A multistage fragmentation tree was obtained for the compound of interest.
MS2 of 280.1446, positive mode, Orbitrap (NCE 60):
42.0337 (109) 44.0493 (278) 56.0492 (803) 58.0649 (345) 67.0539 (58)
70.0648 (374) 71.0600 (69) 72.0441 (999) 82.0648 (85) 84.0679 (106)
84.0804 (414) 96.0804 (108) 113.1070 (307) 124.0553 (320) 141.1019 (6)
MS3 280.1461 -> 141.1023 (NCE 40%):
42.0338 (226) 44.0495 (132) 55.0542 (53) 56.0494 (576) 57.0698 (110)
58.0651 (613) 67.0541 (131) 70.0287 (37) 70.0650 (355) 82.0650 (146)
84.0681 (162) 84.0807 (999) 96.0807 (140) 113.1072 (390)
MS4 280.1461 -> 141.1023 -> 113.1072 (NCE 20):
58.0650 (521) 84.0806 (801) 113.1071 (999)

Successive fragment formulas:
C14H19FN3O2+ -(C7H6FNO)-> C7H13N2O+ -(CO)-> C6H13N2+
What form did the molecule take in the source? [M+H]+
Composition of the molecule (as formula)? C14H18FN3O2
Annotated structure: CCC1C(=O)NCCN1CC(=O)Nc1cccc(F)c1
